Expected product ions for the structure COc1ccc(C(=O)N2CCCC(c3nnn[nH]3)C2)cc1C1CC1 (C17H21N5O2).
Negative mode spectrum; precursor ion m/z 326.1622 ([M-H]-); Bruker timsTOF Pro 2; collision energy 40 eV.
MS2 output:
strong (>30%): 132.057 188.072 [C11H10NO2-] 202.088 [C12H12NO2-]
medium (5-30%): 160.054 254.119 237.115 326.164 [C17H20N5O2-] 200.073 [C12H10NO2-]
